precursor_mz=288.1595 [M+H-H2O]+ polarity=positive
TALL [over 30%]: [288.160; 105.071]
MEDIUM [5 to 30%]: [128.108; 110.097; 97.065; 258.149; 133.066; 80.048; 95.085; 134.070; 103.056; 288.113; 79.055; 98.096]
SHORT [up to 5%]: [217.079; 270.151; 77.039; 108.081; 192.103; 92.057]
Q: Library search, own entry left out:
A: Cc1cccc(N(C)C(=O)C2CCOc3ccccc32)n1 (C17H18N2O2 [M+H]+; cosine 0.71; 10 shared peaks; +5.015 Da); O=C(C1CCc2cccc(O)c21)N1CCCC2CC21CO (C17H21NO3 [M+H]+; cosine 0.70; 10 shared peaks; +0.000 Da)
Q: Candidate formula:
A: C17H23NO4
Q: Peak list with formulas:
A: 258.149 C16H20NO2+; 128.108 C7H14NO+; 110.097 C7H12N+; 105.071 C8H9+; 97.065 C6H9O+
Q: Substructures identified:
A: amide; alcohol; benzene ring
Q: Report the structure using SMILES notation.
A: C(N(C)C(=O)C1COc2ccccc2C1)C1(O)CCOCC1
Q: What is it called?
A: N-[(4-hydroxyoxan-4-yl)methyl]-N-methyl-3,4-dihydro-2H-1-benzopyran-3-carboxamide
Q: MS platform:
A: Bruker timsTOF Pro 2
Q: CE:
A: 20/40/60 eV combined
Q: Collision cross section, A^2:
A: 168.7
